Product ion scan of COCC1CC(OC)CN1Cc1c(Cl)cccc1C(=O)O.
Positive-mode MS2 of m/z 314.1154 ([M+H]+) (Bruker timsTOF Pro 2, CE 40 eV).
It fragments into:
{"mz": [77.0389,82.0654,89.0389,113.0154,114.0915,166.9900,169.0054,180.0219,197.0838,206.0375,208.0169,224.0488,226.0278,232.0534,241.0507,282.0904],
 "rel_int": [4,5,3,3,7,3,100,13,2,3,2,4,2,3,2,5]}
CCS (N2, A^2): 162.9
